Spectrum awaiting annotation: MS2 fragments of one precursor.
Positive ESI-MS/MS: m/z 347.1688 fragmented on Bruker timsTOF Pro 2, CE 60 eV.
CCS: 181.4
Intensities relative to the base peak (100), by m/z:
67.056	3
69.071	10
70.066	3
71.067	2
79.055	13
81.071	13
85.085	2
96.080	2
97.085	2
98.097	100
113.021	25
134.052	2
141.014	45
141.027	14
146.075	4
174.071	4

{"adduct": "[M+H]+", "neutral_mass": "346.1605", "precursor_ion": "C18H21F2N4O+", "fragments": "141.014 C7H3F2O+, 113.021 C6H3F2+, 98.097 C6H12N+, 81.071 C6H9+, 69.071 C5H9+", "formula": "C18H20F2N4O", "rdbe": "10", "groups": "amide, secondary amine, benzene ring, pyrimidine, aryl fluoride", "smiles": "O=C(c1cccc(F)c1F)N(Cc1cncnc1)C1CCCNCC1"}
